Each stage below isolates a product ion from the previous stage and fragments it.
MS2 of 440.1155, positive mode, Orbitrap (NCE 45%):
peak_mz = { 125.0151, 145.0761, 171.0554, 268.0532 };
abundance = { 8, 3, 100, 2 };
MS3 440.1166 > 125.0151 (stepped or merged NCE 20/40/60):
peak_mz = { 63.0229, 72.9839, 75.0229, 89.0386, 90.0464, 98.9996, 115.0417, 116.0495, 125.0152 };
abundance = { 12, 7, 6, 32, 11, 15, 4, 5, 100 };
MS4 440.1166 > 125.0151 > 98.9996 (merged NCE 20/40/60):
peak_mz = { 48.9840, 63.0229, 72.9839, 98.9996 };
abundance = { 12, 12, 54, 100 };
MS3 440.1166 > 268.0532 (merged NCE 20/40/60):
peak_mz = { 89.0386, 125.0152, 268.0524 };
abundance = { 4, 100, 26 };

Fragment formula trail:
C26H19ClN3O2+ -(C19H13N3O2)-> C7H6Cl+ -(C2H2)-> C5H4Cl+
C26H19ClN3O2+ -(C10H8N2O)-> C16H11ClNO+
Which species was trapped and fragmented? [M+H]+
Composition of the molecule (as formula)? C26H18ClN3O2
Known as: Entasobulin
SMILES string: O=C(Nc1ccc2ncccc2c1)C(=O)c1cn(Cc2ccc(Cl)cc2)c2ccccc12
